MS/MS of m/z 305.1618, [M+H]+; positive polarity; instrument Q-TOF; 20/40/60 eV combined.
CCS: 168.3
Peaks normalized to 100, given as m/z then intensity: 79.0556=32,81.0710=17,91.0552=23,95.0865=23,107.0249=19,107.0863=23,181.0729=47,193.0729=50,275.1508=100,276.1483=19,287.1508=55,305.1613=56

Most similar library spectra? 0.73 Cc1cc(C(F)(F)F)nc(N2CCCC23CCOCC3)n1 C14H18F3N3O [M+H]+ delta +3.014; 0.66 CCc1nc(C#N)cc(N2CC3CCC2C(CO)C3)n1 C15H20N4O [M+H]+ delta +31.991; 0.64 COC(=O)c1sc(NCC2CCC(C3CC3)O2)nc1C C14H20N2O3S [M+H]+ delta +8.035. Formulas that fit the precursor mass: C10H23F3N4OS (+0.2 ppm), C15H20N4O3 (+3.2 ppm), C20H20N2O (-10.0 ppm); 22 CHNOPSFCl formulas within 10 ppm. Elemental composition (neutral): C15H20N4O3. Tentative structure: Cn1c(N2CCCC23CCOCC3)c(C#N)c(=O)n(C)c1=O.
